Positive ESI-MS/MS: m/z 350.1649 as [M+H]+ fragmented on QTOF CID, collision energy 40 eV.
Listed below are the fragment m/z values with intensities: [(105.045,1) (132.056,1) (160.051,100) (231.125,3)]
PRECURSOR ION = C16H24N5O2S+
FORMULA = C16H23N5O2S
RDBE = 8
GROUPS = amide, tertiary amine, pyrazole, pyrimidine
SMILES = Cc1nn2cccnc2c1C(=O)NCC(C)(C)N1CCS(=O)CC1
